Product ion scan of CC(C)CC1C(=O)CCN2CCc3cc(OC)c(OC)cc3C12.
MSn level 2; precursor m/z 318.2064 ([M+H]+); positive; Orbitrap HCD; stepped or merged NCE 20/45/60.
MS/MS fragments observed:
114.0913 0.05
160.0890 0.08
165.0910 0.17
177.0913 0.10
190.0866 0.10
191.1068 0.17
192.1020 0.10
205.1100 0.05
206.1177 0.31
220.1330 0.08
276.1961 0.05
318.2062 1.00
